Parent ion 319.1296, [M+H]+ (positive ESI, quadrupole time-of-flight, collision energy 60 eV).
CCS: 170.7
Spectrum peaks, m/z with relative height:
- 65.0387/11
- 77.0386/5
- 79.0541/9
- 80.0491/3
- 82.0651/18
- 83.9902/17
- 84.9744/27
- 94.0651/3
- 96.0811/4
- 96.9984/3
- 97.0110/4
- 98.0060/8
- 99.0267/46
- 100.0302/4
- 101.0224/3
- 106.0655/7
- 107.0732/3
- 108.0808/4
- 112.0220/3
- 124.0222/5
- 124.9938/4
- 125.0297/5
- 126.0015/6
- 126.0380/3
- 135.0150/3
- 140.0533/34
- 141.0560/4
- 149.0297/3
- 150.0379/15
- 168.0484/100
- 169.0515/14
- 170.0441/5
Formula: C14H20F2N2O2S
Smiles: CC(C)Cc1nc(C(=O)N2CCC(F)(F)C(CO)C2)cs1
